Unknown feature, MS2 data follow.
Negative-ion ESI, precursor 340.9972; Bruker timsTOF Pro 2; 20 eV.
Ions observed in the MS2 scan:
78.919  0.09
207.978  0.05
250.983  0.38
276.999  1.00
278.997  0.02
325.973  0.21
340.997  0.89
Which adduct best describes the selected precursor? [M-H]-
Neutral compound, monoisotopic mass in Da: 342.0038
Annotated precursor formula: C13H14BrN2O2S-
Product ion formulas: 325.973 C12H11BrN2O2S-, 276.999 C12H10BrN2O-, 250.983 C10H8BrN2O-, 207.978 C9H7BrN-, 78.919 Br-
Calculated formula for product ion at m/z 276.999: C12H10BrN2O-
Which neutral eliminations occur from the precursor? CH3 (a methyl radical) to 325.973
Informative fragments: 78.919 = bromide
Formula: C13H15BrN2O2S
IHD? 7
Please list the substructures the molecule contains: amide; benzene ring; indole; aryl bromide
Identify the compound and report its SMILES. c1cc(Br)c2[nH]c(C(=O)NCCS(C)=O)cc2c1C
Compound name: 7-bromo-N-(2-methanesulfinylethyl)-4-methyl-1H-indole-2-carboxamide
